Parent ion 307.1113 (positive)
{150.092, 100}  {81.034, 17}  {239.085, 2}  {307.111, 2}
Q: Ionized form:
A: [M+H]+
Q: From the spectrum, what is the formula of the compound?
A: C15H18N2O3S
Q: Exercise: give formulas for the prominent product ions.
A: 150.092 C9H12NO+; 81.034 C5H5O+
Q: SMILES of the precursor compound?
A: CCOC(=O)c1csc(C2CCCN2Cc2ccco2)n1
Q: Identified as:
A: ethyl 2-{1-[(furan-2-yl)methyl]pyrrolidin-2-yl}-1,3-thiazole-4-carboxylate
Q: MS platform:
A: Bruker timsTOF Pro 2
Q: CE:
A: 20 eV
Q: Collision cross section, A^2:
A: 171.1
